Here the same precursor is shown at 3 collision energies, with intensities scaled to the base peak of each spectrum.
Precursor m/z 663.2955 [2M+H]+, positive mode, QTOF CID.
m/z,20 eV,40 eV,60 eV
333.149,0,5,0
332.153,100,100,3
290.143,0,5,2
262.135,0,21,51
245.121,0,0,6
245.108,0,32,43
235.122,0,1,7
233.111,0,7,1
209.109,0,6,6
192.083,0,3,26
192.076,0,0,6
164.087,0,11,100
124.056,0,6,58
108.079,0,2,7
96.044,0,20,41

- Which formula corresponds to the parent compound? C16H18FN5O2
- Translate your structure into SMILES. CC(=O)NCc1cn(C2CCCN(c3cccc(F)c3)C2=O)nn1
- State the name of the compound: N-({1-[1-(3-fluorophenyl)-2-oxopiperidin-3-yl]-1H-1,2,3-triazol-4-yl}methyl)acetamide
